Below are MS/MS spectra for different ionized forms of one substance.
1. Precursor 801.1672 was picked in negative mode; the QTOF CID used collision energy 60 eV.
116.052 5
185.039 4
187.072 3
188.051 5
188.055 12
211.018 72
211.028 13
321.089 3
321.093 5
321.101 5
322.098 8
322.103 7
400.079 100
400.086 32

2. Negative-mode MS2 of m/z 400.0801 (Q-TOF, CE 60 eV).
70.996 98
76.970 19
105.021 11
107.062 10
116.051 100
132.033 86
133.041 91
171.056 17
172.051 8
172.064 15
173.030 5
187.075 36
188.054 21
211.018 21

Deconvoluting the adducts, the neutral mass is 401.0872 from 801.1672 as [2M-H]-, 401.0874 from 400.0801 as [M-H]-.
- Determine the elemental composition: C19H19N3O3S2
- Annotated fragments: from the [2M-H]- precursor, 400.079 C19H18N3O3S2-, 322.103 C18H16N3OS-, 211.018 C8H7N2O3S-, 188.055 C11H10NS-
- Please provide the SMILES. Cc1nc(Cc2ccccc2)sc1C(=O)Nc1cccc(NS(C)(=O)=O)c1
- Molecule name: 2-benzyl-N-(3-methanesulfonamidophenyl)-4-methyl-1,3-thiazole-5-carboxamide
